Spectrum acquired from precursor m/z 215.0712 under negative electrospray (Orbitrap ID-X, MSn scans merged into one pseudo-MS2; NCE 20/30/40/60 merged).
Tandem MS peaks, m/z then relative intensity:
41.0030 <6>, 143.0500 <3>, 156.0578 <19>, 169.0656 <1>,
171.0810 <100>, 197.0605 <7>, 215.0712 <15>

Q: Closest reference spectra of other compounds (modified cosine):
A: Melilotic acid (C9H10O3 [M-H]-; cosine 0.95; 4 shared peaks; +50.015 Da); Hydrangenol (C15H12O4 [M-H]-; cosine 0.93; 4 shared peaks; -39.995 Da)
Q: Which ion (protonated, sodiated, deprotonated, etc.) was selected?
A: [M-H]-
Q: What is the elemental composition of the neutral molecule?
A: C13H12O3
Q: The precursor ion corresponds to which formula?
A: C13H11O3-
Q: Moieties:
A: carboxylic acid; phenol; benzene ring
Q: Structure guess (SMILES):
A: O=C(O)CCc1ccc2ccccc2c1O
